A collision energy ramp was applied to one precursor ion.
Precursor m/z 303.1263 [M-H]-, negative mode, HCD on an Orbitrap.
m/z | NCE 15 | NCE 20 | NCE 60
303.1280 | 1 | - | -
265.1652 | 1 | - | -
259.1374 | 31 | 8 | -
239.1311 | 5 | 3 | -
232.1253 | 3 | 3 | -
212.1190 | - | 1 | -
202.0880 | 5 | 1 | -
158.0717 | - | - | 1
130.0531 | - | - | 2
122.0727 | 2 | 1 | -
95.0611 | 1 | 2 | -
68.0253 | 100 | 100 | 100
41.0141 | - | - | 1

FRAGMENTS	259.1374 C14H16FN4-, 68.0253 C2H2N3-
FORMULA	C15H17FN4O2
SMILES	c1cccc(C(C(=O)O)N2CCCC(n3cncn3)C2)c1F
